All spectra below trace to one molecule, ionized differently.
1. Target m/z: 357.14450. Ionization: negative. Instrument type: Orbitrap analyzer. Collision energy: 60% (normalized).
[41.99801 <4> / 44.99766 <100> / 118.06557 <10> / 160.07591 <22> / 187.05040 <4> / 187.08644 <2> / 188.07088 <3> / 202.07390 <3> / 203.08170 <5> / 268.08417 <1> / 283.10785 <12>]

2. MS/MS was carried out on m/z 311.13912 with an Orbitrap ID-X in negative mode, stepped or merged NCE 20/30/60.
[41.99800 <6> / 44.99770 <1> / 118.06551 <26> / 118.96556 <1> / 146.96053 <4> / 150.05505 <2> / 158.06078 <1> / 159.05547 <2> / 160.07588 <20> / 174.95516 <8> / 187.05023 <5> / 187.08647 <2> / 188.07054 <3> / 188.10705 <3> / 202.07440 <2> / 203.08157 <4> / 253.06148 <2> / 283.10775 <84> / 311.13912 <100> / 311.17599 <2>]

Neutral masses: 312.1463 from 357.14450 as [M+HCOO]-, 312.1464 from 311.13912 as [M-H]-.
formula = C18H20N2O3
fragments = from the [M+HCOO]- precursor, 283.10785 C16H15N2O3-; 203.08170 C11H11N2O2-; 187.05040 C10H7N2O2-; 160.07591 C10H10NO-; 118.06557 C8H8N-
smiles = CC(=O)Nc1ccc(C2(C(=O)NCc3ccco3)CCC2)cc1
name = 1-(4-ACETAMIDOPHENYL)-N-[(FURAN-2-YL)METHYL]CYCLOBUTANE-1-CARBOXAMIDE
